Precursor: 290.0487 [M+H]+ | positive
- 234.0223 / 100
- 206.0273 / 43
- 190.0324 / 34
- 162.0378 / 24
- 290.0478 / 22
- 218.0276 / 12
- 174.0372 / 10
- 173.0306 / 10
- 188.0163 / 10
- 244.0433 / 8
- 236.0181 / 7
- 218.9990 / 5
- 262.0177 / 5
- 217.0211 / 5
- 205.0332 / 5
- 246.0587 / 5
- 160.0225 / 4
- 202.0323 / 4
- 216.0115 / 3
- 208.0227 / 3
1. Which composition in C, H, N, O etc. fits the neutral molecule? C14H11NO4S
2. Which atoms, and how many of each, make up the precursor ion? C14H12NO4S+
3. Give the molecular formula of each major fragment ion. 234.0223 C11H8NO3S+; 218.0276 C11H8NO2S+; 190.0324 C10H8NOS+; 174.0372 C10H8NS+; 173.0306 C10H7NS+
4. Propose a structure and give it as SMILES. O=C(O)c1cnc(C=Cc2ccc3c(c2)OCCO3)s1
5. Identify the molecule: 2-[2-(2,3-dihydro-1,4-benzodioxin-6-yl)ethenyl]-1,3-thiazole-5-carboxylic acid
6. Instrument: Bruker timsTOF Pro 2
7. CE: 40 eV
8. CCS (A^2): 167.7
